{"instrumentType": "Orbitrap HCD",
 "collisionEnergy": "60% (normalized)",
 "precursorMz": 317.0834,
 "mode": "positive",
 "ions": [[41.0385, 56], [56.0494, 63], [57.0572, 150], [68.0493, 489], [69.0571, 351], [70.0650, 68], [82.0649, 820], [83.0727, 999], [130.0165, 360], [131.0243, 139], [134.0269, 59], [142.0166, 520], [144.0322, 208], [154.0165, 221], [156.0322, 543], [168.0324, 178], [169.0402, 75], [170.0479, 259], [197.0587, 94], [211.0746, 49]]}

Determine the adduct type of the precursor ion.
[M+H]+
If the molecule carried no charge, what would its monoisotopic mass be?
316.0761
Write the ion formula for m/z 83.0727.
C5H9N+
Neutral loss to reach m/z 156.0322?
C6H11NO2S
Q: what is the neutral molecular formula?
C12H17ClN4O2S
Structural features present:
aniline nitrogen; sulfonamide; pyrimidine; aryl chloride
Molecule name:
1-(5-chloropyrimidin-2-yl)-4-(cyclopropanesulfonyl)-1,4-diazepane
Can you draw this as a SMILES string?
O=S(=O)(C1CC1)N1CCCN(c2ncc(Cl)cn2)CC1
